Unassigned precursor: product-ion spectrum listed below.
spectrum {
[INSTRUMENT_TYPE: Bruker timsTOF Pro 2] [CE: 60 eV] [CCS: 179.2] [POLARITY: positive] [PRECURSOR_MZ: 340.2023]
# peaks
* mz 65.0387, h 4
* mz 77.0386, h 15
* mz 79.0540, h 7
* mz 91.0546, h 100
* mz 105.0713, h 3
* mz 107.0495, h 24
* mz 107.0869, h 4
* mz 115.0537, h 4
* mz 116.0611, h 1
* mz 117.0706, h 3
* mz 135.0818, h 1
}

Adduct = [M+H]+
Neutral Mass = 339.1947
Precursor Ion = C20H26N3O2+
Fragments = 107.0869 C8H11+, 107.0495 C7H7O+, 91.0546 C7H7+, 79.0540 C6H7+, 77.0386 C6H5+
Diagnostic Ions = 91.0546 = benzyl/tropylium; 77.0386 = phenyl
Formula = C20H25N3O2
Rdbe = 10
Groups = lactam, secondary amine, benzene ring, pyridine
Smiles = CCOc1ccccc1CNCC1CC(=O)N(C)C1c1ccncc1
